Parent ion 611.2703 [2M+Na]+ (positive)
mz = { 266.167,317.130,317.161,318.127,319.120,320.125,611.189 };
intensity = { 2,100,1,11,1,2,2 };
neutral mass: 294.1402
formula: C15H22N2O2S
precursor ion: C30H44N4NaO4S2+
fragments: 317.130 C15H22N2NaO2S+
instrument: Bruker timsTOF Pro 2
collision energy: 20 eV
ccs: 242.9
